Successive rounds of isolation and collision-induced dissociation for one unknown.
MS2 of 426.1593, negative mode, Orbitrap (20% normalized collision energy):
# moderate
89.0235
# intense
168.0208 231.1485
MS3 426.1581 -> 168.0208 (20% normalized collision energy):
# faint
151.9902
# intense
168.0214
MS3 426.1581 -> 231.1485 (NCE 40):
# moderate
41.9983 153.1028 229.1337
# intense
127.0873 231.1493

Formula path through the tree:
C23H25ClN3O3- -(C9H6ClNO2)-> C14H19N2O-
{"adduct": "[M-H]-", "formula": "C23H26ClN3O3", "class": "Organoheterocyclic compounds / Benzoxazines", "smiles": "CC(NC(=O)C1CCN(C(=O)N2CCOc3ccc(Cl)cc32)CC1)c1ccccc1", "name": "1-(6-CHLORO-3,4-DIHYDRO-2H-1,4-BENZOXAZINE-4-CARBONYL)-N-(1-PHENYLETHYL)PIPERIDINE-4-CARBOXAMIDE"}
